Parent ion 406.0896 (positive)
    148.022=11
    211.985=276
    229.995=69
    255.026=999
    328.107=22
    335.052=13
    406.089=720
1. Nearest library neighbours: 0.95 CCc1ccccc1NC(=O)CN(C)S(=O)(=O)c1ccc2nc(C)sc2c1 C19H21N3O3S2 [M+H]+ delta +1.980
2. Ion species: [M+H]+
3. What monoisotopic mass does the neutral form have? 405.0817
4. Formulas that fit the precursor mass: C16H19ClF2N3O3P (+0.6 ppm), C10H21ClFN7O3S2 (+0.8 ppm), C18H19N3O4S2 (+1.5 ppm), C12H17Cl2N9O3 (-2.0 ppm), C8H20ClF4N7OS2 (+6.9 ppm); 200 CHNOPSFCl formulas within 10 ppm
5. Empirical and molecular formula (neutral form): C18H19N3O4S2
6. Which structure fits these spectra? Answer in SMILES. CN(CC(=O)Nc1cccc(OC)c1)S(=O)(=O)c1ccc2nc(C)sc2c1
7. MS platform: Bruker timsTOF Pro 2
8. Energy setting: 20 eV
9. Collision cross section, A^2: 184.1
